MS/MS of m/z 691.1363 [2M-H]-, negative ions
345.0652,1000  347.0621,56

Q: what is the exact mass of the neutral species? 346.0720. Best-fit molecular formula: C17H15ClN2O4. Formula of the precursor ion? C34H29Cl2N4O8-. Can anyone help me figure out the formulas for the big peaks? 345.0652 C17H14ClN2O4-. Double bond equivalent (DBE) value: 11. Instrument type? Bruker timsTOF Pro 2. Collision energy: 20 eV. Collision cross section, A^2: 250.2.
